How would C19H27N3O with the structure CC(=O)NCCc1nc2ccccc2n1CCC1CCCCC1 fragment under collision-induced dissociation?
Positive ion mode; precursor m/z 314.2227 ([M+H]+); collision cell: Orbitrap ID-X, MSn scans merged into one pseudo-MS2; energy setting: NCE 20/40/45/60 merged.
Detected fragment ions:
Peak	m/z	интенсивность %	отнесение
1	145.076	100	C9H9N2+
2	255.186	76	C17H23N2+
3	65.038	48
4	92.049	37
5	159.092	24	C10H11N2+
6	69.070	17	C5H9+
7	243.186	15	C16H23N2+
8	314.223	13	C19H28N3O+
9	55.054	13	C4H7+
10	272.212	11	C17H26N3+
11	133.076	6	C8H9N2+
12	119.060	4	C7H7N2+
